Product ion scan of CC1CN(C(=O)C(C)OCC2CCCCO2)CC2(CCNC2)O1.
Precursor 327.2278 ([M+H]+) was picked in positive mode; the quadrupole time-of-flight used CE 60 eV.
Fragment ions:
big peaks (above 30% of base peak): 81.0707 [C6H9+]	82.0659 [C5H8N+]. mid-size peaks (5-30%): 67.0422 [C4H5N+]	79.0550 [C6H7+]	84.0817 [C5H10N+]	126.0917 [C7H12NO+]	154.1233 [C9H16NO+]. small peaks (below 5%): 70.0658 [C4H8N+]	77.0389 [C6H5+]	80.0508 [C5H6N+]	86.0608 [C4H8NO+]	88.0762 [C4H10NO+]	99.0804 [C6H11O+]	100.1120 [C6H14N+]	102.0924 [C5H12NO+]	114.0917 [C6H12NO+].
Collision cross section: 176.6
